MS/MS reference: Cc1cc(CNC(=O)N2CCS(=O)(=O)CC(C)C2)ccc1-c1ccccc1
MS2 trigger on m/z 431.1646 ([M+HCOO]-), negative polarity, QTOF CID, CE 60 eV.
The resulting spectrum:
63.9633 (100) O2S-
64.9710 (12) HO2S-
90.9862 (24) C2H3O2S-
98.0983 (21) C6H12N-
136.0434 (4) C4H10NO2S-
162.0591 (64) C6H12NO2S-
Collision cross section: 203.7
